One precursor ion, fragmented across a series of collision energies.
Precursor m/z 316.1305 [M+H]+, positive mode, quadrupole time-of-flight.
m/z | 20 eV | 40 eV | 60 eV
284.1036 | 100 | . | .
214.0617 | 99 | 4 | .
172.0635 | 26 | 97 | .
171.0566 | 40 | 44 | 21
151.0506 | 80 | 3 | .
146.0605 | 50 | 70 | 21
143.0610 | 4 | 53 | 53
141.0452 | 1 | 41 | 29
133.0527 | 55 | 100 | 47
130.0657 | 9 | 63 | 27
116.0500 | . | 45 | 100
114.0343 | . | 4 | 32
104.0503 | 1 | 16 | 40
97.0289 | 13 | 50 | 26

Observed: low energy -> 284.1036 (C15H14N3O3+) base peak; high energy -> 116.0500 (C8H6N+) base peak.
fragments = 284.1036 C15H14N3O3+; 214.0617 C11H8N3O2+; 151.0506 C7H7N2O2+; 146.0605 C9H8NO+; 133.0527 C8H7NO+; 130.0657 C9H8N+; 116.0500 C8H6N+; 114.0343 C8H4N+
formula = C16H17N3O4
smiles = COC1(c2nnc(COc3ccc4[nH]ccc4c3)o2)CCOC1
